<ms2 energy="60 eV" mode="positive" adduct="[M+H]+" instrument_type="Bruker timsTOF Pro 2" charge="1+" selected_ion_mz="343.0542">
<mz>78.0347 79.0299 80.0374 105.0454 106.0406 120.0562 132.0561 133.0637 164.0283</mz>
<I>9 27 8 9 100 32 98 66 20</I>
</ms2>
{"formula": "C15H11ClN6S", "smiles": "Clc1ccc(-c2nnc(SCc3cn4cccnc4n3)[nH]2)cc1", "name": "3-(4-chlorophenyl)-5-[({imidazo[1,2-a]pyrimidin-2-yl}methyl)sulfanyl]-4H-1,2,4-triazole"}
